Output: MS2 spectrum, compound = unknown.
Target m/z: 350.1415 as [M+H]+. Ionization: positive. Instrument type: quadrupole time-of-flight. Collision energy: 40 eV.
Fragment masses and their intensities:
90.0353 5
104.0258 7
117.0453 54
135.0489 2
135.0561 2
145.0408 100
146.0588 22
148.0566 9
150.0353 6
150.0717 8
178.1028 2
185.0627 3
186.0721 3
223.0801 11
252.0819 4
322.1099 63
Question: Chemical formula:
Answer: C19H16FN5O
Question: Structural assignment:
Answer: c1(-n2cnnn2)ccc(C(=O)N2CC3(CCC3)c3c(F)cccc32)cc1
Question: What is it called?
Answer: 4'-fluoro-1'-[4-(1H-1,2,3,4-tetrazol-1-yl)benzoyl]-1',2'-dihydrospiro[cyclobutane-1,3'-indole]
